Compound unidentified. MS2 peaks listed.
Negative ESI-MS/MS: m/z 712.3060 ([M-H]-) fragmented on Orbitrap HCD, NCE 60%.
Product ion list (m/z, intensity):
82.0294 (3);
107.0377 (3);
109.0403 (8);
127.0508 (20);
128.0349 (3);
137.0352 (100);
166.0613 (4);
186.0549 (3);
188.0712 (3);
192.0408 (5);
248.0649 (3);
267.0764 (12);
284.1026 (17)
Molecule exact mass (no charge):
713.3133
Elemental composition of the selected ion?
C32H42N9O10-
Identify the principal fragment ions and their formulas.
267.0764 C15H11N2O3-; 137.0352 C6H5N2O2-; 127.0508 C5H7N2O2-
What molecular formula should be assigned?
C32H43N9O10
What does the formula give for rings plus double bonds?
16
Substructure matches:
carboxylic acid, amide, alcohol, nitro, guanidine, benzene ring
Structure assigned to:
RETF
Give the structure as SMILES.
CC(=O)NC(CCCN=C(N)N)C(=O)NC(CCC(=O)O)C(=O)NC(C(=O)NC(Cc1ccccc1)C(=O)Nc1ccc([N+](=O)[O-])cc1)C(C)O
